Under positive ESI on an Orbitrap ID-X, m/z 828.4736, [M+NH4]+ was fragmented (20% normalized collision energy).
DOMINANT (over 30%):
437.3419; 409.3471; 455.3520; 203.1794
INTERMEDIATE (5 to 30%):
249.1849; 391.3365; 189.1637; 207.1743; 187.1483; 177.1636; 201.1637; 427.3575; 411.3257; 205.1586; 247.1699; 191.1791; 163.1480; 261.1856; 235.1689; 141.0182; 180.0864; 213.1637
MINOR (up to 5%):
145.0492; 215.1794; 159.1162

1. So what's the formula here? C42H66O15
2. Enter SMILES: CC1(C)CCC2(C(=O)OC3OC(CO)C(O)C(O)C3O)CCC3(C)C(=CCC4C5(C)CC(O)C(OC6OC(C(=O)O)C(O)C(O)C6O)C(C)(C)C5CCC43C)C2C1
3. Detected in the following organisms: Galium rivale
